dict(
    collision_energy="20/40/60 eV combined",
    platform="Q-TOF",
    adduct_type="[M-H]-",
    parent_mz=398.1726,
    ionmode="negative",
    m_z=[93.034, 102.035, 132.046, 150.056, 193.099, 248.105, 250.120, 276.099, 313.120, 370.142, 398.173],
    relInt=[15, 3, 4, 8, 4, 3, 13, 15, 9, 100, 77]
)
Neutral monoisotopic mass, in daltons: 399.1794. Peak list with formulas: 370.142 C19H20N3O5-, 313.120 C17H17N2O4-, 276.099 C13H14N3O4-, 250.120 C12H16N3O3-, 193.099 C10H13N2O2-, 150.056 C8H8NO2-, 132.046 C8H6NO-, 93.034 C6H5O-. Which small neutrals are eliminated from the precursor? C2H4 (ethylene) to 370.142. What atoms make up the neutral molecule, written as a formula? C21H25N3O5. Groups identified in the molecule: amide; benzene ring; piperidine; furan. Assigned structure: CCOc1ccccc1C(=O)NCC(=O)NC1CCN(C(=O)c2ccco2)CC1. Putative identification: 2-[(2-ethoxyphenyl)formamido]-N-[1-(furan-2-carbonyl)piperidin-4-yl]acetamide.
